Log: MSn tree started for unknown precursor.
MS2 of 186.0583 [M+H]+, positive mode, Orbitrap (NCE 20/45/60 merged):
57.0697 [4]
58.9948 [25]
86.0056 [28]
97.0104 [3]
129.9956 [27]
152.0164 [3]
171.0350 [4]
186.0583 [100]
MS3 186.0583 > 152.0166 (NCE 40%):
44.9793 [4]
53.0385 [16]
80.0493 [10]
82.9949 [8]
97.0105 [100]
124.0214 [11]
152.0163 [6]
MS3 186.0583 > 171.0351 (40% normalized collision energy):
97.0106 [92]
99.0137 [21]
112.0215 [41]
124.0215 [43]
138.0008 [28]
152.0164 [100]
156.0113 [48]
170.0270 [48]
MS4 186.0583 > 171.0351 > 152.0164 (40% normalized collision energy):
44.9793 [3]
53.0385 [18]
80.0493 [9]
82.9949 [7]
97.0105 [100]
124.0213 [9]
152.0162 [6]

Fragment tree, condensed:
C8H12NO2S+ -(CH6O)-> C7H6NOS+
C8H12NO2S+ -(CH3)-> C7H9NO2S+ -(H3O)-> C7H6NOS+
1. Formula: C8H11NO2S
2. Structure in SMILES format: CC(C)(C)c1ncsc1C(=O)O
3. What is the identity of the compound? 4-tert-butyl-1,3-thiazole-5-carboxylic acid
